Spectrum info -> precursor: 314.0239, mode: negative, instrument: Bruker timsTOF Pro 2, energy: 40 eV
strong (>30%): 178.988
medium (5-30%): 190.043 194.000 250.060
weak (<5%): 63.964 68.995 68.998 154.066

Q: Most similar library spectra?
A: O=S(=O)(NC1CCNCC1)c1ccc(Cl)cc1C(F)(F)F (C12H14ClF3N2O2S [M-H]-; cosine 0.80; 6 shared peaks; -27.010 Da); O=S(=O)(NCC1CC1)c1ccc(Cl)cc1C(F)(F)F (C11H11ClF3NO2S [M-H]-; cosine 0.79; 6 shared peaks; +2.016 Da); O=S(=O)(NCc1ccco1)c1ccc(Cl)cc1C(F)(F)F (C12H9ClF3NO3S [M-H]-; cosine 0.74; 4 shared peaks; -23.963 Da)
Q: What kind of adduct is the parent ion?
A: [M-H]-
Q: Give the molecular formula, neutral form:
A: C11H13ClF3NO2S
Q: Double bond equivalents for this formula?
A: 4
Q: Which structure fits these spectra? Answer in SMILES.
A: CCC(C)NS(=O)(=O)c1ccc(Cl)cc1C(F)(F)F
